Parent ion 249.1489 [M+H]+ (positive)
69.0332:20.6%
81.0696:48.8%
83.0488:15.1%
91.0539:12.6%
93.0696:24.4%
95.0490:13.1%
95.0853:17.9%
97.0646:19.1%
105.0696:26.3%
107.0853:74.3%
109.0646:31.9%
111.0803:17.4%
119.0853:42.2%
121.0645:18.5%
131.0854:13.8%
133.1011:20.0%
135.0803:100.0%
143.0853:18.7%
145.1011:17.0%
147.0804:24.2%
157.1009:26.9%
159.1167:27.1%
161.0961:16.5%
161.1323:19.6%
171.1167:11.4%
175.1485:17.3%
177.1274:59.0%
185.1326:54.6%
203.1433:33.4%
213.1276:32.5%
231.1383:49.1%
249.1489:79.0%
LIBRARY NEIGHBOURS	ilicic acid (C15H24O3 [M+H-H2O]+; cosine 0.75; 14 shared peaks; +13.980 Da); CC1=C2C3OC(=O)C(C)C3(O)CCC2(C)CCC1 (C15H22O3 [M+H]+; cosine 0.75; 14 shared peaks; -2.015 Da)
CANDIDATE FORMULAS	C8H20N6OS (-1.2 ppm), C15H20O3 (+1.5 ppm), C13H22F2S (+2.4 ppm), C12H21FO4 (-3.1 ppm), C10H21ClN4O (+5.0 ppm)
FORMULA	C15H20O3
CLASS	Lipids and lipid-like molecules > Prenol lipids > Sesquiterpenoids
GROUPS	carboxylic acid, ketone
SMILES	CC1CCC(C(=C)C(=O)O)CC2=C(C)C(=O)CC21
NAME	Rupestonic acid
MAIN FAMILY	Asteraceae
INSTRUMENT	Orbitrap ID-X
COLLISION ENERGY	30% (normalized)
